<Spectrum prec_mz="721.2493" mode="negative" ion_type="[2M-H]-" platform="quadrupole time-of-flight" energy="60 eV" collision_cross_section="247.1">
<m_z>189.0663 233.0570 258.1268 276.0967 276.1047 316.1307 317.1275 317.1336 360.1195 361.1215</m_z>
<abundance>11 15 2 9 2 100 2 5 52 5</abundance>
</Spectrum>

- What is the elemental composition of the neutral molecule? C17H19N3O6
- Formula, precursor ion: C34H37N6O12-
- What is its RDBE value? 10
- Which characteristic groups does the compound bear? carboxylic acid, amide, benzene ring, morpholine, pyrimidine
- Name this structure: 2-[4-(3-ethyl-2,4-dioxo-1,2,3,4-tetrahydroquinazoline-7-carbonyl)morpholin-2-yl]acetic acid
- Putative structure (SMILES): CCn1c(=O)[nH]c2cc(C(=O)N3CCOC(CC(=O)O)C3)ccc2c1=O
